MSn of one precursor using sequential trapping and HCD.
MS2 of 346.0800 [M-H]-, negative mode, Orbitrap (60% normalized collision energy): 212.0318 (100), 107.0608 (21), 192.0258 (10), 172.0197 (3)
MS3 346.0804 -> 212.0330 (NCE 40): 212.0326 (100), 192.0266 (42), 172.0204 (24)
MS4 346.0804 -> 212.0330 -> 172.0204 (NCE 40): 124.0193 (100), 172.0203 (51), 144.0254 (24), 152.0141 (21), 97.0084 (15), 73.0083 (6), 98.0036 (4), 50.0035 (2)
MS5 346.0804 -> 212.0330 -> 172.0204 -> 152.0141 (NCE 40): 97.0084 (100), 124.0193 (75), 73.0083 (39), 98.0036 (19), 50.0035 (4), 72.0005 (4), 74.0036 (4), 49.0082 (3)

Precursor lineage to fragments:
C17H11F3N3O2- -(C7H6N2O)-> C10H5F3NO- -(F2H2)-> C10H3FNO- -(FH)-> C10H2NO-
1. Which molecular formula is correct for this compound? C17H12F3N3O2
2. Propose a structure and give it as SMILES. Cc1ccnc(NC(=O)c2c[nH]c3c(C(F)(F)F)cccc3c2=O)c1
